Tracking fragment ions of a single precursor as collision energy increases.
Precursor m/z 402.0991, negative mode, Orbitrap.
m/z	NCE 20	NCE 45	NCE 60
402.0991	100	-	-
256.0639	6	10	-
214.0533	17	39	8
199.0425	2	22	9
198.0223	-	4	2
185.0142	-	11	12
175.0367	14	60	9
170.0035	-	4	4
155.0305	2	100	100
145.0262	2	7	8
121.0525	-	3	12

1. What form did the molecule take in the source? [M-H]-
2. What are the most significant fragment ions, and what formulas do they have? 214.0533 C9H12NO3S-; 199.0425 C9H11O3S-; 185.0142 C7H7NO3S-
3. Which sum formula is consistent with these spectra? C18H20F3NO4S
4. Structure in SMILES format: CCOc1ccc(S(=O)(=O)NCC(O)c2ccc(C(F)(F)F)cc2)cc1C
